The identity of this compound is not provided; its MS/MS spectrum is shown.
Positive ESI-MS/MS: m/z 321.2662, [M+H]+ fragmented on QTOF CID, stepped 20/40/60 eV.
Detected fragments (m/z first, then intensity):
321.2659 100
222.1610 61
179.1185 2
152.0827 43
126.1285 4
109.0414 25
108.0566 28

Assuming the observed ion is [M+H]+, M is 321.2662 - 1.0073 = 320.2589 Da.
Considering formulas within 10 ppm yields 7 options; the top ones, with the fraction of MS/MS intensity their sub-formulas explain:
C16H37N2O2P -1.1 ppm, 99%
C18H32N4O +4.1 ppm, 100%
C11H29FN10 +8.9 ppm, 68%
Fragment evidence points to C18H32N4O; deviation +4.1 ppm, 5 rings plus double bonds.
Going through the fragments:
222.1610 C12H20N3O+, loss of C6H13N
152.0827 C7H10N3O+, loss of C11H23N
126.1285 C8H16N+, loss of C10H17N3O
109.0414 C5H5N2O+, loss of C13H28N2
108.0566 C5H6N3+, loss of C13H27NO
Fragments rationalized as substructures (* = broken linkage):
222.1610 *CCNC(=O)c1cc(C)n(C(CC)CC)n1
152.0827 *CCNC(=O)c1cc(C)n(*)n1
126.1285 *CCN1CCCCC1C
109.0414 *C(=O)c1cc(C)n(*)n1
All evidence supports C18H32N4O with the connectivity CCC(CC)n1nc(C(=O)NCCN2CCCCC2C)cc1C.
